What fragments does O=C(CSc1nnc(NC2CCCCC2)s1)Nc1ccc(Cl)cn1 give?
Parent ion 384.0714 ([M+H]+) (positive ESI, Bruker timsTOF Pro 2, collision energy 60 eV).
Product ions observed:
over 30%: 141.0219 [C6H6ClN2+]	111.9952 [C5H3ClN+]	169.0169 [C7H6ClN2O+]	83.0857 [C6H11+]
5 to 30%: 98.0348	173.9795 [C4H4N3OS2+]
CCS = 194.2
